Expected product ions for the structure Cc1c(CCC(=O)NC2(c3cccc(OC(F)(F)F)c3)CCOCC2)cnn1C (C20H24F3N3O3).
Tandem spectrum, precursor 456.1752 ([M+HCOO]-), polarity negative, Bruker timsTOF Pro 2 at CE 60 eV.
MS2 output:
84.9897:100[CF3O-] 145.0651:27[C10H9O-] 148.0877:14[C8H10N3-] 133.0641:5 147.0821:4[C10H11O-] 218.1294:2[C12H16N3O-]
CCS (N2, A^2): 214.0
